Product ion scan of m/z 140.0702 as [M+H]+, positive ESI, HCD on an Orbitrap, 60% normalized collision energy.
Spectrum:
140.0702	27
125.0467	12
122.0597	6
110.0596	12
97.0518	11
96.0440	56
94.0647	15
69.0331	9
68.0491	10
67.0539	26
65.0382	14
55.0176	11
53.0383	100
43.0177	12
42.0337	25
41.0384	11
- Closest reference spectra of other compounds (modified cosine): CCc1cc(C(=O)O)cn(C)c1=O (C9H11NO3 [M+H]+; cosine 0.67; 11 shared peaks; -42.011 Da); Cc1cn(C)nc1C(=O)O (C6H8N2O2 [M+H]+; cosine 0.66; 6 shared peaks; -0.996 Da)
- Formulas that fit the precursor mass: C7H9NO2 (-2.9 ppm)
- Top-ranked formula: C7H9NO2
- Assign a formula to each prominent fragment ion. 125.0467 C6H7NO2+; 96.0440 C5H6NO+; 94.0647 C6H8N+
- Neutral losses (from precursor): CH3 (a methyl radical) to 125.0467
- Which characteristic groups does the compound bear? pyridine
- Resolved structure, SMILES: Cc1c(O)c(=O)ccn1C
- State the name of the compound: deferiprone
